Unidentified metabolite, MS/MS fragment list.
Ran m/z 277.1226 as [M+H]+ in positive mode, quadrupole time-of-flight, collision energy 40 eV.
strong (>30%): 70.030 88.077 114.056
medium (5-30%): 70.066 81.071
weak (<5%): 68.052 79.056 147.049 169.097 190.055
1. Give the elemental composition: C11H20N2O4S
2. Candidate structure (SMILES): O=C(NCC1CCCCS1(=O)=O)N1CCOCC1
